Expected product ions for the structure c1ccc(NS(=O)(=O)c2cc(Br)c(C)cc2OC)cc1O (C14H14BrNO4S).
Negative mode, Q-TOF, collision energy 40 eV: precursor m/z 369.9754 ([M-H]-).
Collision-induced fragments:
mass/charge | 369.9752 | 337.9522 | 290.9895 | 289.9825 | 273.9844 | 108.0458 | 107.0369 | 78.9193
Abund | 23 | 2 | 7 | 7 | 3 | 34 | 34 | 100
ann | C14H13BrNO4S- | C13H9BrNO3S- | - | - | - | C6H6NO- | - | Br-
CCS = 172.3
